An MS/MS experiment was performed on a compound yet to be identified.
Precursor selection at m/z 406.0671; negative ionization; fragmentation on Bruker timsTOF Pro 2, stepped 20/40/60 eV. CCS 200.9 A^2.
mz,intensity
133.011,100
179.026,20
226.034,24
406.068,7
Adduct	[M-H]-
Neutral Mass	407.0740
Fragments	226.034 C13H8NOS-, 179.026 C8H4FN2O2-
Formula	C21H14FN3O3S
Smiles	NC(=O)c1cc(NC(=O)c2sc(-c3ccco3)nc2-c2ccccc2)ccc1F
